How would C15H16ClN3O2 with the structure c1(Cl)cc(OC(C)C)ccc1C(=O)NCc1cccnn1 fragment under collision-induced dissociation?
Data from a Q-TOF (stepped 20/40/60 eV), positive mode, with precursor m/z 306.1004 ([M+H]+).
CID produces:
[154.990,1000] "C7H4ClO2+"
[197.037,429] "C10H10ClO2+"
[99.000,195] "C5H4Cl+"
[126.995,103] "C6H4ClO+"
[72.985,38]
[306.101,36] "C15H17ClN3O2+"
